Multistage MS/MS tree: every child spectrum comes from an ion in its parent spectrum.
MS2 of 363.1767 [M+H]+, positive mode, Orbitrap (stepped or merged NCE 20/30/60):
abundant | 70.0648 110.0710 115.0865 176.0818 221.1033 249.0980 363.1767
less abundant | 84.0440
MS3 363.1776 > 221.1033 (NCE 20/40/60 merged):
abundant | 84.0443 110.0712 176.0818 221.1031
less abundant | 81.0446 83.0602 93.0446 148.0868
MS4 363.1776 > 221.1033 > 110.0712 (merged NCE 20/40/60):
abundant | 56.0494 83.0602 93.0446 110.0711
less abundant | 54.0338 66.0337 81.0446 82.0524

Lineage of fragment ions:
C16H23N6O4+ -(C6H10N2O2)-> C10H13N4O2+ -(C5H5NO2)-> C5H8N3+
What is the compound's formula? C16H22N6O4. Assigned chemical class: Organic acids and derivatives > Carboxylic acids and derivatives > Amino acids, peptides, and analogues. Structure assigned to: protirelin. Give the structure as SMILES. C1(C(N)=O)CCCN1C(=O)C(Cc1cnc[nH]1)NC(=O)C1CCC(=O)N1.
